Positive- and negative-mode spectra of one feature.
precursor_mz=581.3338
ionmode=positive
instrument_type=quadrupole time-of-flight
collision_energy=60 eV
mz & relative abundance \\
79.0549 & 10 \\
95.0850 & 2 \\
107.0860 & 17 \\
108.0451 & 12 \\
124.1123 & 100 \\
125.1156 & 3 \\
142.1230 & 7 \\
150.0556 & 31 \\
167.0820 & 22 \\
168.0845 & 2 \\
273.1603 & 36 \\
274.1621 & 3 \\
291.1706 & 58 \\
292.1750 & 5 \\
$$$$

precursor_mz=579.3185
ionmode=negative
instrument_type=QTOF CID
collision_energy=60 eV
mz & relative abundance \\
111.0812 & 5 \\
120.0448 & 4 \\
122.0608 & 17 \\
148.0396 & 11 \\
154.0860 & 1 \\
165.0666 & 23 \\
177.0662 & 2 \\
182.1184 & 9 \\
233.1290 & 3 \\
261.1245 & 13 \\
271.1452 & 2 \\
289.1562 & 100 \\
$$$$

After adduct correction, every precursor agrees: 290.1633 from 581.3338 as [2M+H]+, 290.1629 from 579.3185 as [2M-H]-.
Question: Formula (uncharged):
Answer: C16H22N2O3
Question: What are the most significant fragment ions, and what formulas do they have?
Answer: from the [2M+H]+ precursor, 291.1706 C16H23N2O3+; 273.1603 C16H21N2O2+; 167.0820 C8H11N2O2+; 150.0556 C8H8NO2+; 124.1123 C8H14N+
Question: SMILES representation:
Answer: O=C(CCc1ccc(=O)[nH]c1)N1CCC(O)C12CCCC2
Question: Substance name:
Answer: 5-(3-{4-hydroxy-1-azaspiro[4.4]nonan-1-yl}-3-oxopropyl)-1,2-dihydropyridin-2-one
